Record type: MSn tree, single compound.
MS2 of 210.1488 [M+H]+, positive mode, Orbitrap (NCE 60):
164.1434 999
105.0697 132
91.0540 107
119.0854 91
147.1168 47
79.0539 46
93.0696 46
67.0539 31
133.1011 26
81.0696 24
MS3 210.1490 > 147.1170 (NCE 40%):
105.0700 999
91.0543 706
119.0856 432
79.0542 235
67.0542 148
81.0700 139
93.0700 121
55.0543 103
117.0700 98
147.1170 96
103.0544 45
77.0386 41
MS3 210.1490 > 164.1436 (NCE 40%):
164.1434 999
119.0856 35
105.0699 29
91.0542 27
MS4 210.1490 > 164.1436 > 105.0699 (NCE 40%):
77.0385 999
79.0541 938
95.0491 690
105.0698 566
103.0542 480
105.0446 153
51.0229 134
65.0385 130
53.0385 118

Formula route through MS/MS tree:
C12H20NO2+ -(CH5NO2)-> C11H15+
C12H20NO2+ -(CH2O2)-> C11H18N+ -(C3H9N)-> C8H9+
formula	C12H19NO2
smiles	NC(C(=O)O)C12CC3CC(CC(C3)C1)C2
